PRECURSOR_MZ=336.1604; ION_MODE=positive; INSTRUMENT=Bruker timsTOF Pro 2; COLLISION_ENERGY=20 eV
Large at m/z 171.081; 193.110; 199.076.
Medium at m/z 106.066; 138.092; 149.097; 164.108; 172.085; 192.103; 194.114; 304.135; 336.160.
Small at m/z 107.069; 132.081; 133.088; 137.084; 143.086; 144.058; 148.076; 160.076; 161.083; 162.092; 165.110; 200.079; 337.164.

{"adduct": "[M+H]+", "neutral_mass": "335.1521", "precursor_ion": "C21H22NO3+", "fragments": "304.135 C20H18NO2+, 199.076 C13H11O2+, 193.110 C11H15NO2+, 192.103 C11H14NO2+, 171.081 C12H11O+, 164.108 C10H14NO+, 138.092 C8H12NO+, 106.066 C7H8N+", "neutral_losses": "CH4O (methanol) to 304.135", "formula": "C21H21NO3", "rdbe": "12", "groups": "amide; methoxy; benzene ring", "smiles": "COCc1ccc(NC(=O)C(C)Oc2cccc3ccccc23)cc1", "name": "N-[4-(methoxymethyl)phenyl]-2-(naphthalen-1-yloxy)propanamide"}
